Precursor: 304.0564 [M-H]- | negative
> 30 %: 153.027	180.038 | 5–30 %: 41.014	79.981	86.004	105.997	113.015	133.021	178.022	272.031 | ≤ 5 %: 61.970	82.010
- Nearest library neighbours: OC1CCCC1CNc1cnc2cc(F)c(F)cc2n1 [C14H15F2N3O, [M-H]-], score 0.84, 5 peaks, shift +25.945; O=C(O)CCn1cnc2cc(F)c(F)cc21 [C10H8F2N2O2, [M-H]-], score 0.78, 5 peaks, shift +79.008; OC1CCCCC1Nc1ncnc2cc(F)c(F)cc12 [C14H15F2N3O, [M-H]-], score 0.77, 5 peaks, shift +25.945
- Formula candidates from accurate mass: C12H14F2NO4P (+2.7 ppm), C11H16ClF4NS (+2.8 ppm), C11H13F2N3O3S (-2.9 ppm), C9H7F4N7O (-3.8 ppm), C12H17FNO3PS (-4.6 ppm); 26 CHNOPSFCl formulas within 5 ppm
- Elemental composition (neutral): C11H13F2N3O3S
- Ion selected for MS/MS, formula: C11H12F2N3O3S-
- Fragment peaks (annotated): 180.038 C8H4F2N3-; 153.027 C7H3F2N2-; 113.015 C7HN2-
- Which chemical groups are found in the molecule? methoxy; sulfonamide; benzene ring; imidazole; aryl fluoride
- Structure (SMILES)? COCCS(=O)(=O)NCc1nc2c(F)c(F)ccc2[nH]1
- Which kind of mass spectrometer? Orbitrap ID-X, MSn scans merged into one pseudo-MS2
- CE: merged NCE 15/20/30/40/60
